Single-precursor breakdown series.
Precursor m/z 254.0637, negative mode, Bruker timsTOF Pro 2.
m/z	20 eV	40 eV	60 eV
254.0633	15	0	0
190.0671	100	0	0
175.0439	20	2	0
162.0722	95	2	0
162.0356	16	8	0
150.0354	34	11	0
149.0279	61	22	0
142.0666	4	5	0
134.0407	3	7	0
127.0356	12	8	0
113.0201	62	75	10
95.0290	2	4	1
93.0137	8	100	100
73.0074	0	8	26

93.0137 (C6H2F-) becomes the base peak at high energy, while 190.0671 (C11H9FNO-) holds that role at low energy.
1. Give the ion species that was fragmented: [M-H]-
2. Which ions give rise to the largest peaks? 190.0671 C11H9FNO-, 175.0439 C10H6FNO-, 162.0722 C10H9FN-, 162.0356 C9H5FNO-, 149.0279 C8H4FNO-, 113.0201 C6H3F2-, 93.0137 C6H2F-, 73.0074 C6H-
3. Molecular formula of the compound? C12H11F2NO3
4. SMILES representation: C1(N(CC(=O)O)C(=O)c2cc(F)ccc2F)CC1
